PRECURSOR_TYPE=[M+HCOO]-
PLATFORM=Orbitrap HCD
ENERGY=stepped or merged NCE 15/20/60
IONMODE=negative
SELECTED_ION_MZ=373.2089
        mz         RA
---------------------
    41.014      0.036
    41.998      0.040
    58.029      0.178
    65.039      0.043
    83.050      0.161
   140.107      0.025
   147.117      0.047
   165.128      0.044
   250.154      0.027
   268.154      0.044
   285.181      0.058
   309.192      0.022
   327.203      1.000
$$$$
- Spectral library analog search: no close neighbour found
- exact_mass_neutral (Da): 328.2111
- Top-ranked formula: C15H28N4O4
- Give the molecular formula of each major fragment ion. 327.203 C15H27N4O4-; 83.050 C5H7O-; 58.029 C2H4NO-
- Predicted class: Organic acids and derivatives > Carboxylic acids and derivatives > Amino acids, peptides, and analogues
- SMILES: CCC(CC)C(NC(C)=O)C1C(N=C(N)N)CC(C(=O)O)C1O
- Can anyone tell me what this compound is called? Peramivir
